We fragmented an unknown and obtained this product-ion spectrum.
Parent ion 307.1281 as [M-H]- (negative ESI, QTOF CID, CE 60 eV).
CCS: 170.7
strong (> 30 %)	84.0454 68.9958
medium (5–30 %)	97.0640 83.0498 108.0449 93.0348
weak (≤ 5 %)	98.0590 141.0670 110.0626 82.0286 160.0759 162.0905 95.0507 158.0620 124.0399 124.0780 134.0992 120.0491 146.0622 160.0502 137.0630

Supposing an [M-H]- ion, M works out to 307.1281 + 1.0073 = 308.1354 Da.
Of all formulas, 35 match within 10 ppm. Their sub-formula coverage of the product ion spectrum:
C13H19F3N2O3 +1.9 ppm, 97%
C7H20F3N6O2P +5.3 ppm, 92%
C11H16F4N6 -6.1 ppm, 94%
C8H17F5N6O -9.8 ppm, 85%
C11H18F6N2O +9.9 ppm, 81%
Fragments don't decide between C13H19F3N2O3 and C11H16F4N6 here. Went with C13H19F3N2O3 (+1.9 ppm, RDBE 4).
Going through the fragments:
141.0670 C6H9N2O2-, loss of C7H9F3O
108.0449 C6H6NO-, loss of C7H12F3NO2
97.0640 C6H9O-, loss of C7H9F3N2O2
93.0348 C6H5O-, loss of C7H13F3N2O2
84.0454 C4H6NO-, loss of C9H12F3NO2
83.0498 C5H7O-, loss of C8H11F3N2O2
68.9958 CF3-, loss of C12H18N2O3
Likely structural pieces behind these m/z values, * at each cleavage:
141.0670 *N(*)C(=O)C1(C(=O)NC)CC1
84.0454 *NC(=O)C1(*)CC1
68.9958 *C(F)(F)F
Taken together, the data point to 1-[4-hydroxy-4-(trifluoromethyl)azepane-1-carbonyl]-N-methylcyclopropane-1-carboxamide (C13H19F3N2O3; CNC(=O)C1(C(=O)N2CCCC(O)(C(F)(F)F)CC2)CC1).
